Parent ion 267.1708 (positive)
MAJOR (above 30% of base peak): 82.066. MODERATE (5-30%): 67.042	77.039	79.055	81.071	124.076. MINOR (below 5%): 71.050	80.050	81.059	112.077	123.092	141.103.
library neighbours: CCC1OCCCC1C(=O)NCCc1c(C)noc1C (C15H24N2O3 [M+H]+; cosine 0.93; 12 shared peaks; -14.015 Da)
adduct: [M+H]+
candidate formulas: C14H22N2O3 (+1.8 ppm), C9H23ClN6O (+5.0 ppm), C7H19FN8O2 (+7.6 ppm); 12 CHNOPSFCl formulas within 10 ppm
formula: C14H22N2O3
smiles: Cc1noc(C)c1CCNC(=O)C1CCCOC1C
instrument: Bruker timsTOF Pro 2
collision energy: 60 eV
ccs: 160.2
